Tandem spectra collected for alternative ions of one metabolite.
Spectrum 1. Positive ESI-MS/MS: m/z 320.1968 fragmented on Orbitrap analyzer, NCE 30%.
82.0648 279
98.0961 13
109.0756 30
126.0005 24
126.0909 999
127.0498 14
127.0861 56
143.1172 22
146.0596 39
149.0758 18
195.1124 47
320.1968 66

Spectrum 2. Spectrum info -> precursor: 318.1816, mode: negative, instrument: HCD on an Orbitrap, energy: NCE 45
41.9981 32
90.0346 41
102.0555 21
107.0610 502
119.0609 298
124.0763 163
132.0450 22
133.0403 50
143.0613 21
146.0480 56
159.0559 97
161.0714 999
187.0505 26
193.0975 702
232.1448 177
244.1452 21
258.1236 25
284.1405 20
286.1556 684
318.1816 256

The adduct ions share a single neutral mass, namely 319.1895 from 320.1968 as [M+H]+, 319.1889 from 318.1816 as [M-H]-.
FORMULA	C17H25N3O3
FRAGMENTS	from the [M+H]+ precursor, 195.1124 C10H15N2O2+; 146.0596 C9H8NO+; 127.0861 C6H11N2O+; 126.0909 C7H12NO+; 82.0648 C5H8N+
SMILES	COC(C)C(=O)Nc1cccc(NC(=O)CCC2CCNC2)c1
